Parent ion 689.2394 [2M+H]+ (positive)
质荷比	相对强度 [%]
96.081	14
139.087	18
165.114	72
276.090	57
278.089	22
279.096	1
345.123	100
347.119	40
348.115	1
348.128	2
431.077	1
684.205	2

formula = C16H17ClN6O
smiles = Clc1ccccc1-c1nnc(CN2CCCC2Cn2cncn2)o1
name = 2-(2-chlorophenyl)-5-({2-[(1H-1,2,4-triazol-1-yl)methyl]pyrrolidin-1-yl}methyl)-1,3,4-oxadiazole
instrument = Bruker timsTOF Pro 2
collision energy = 20/40/60 eV combined
ccs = 239.4
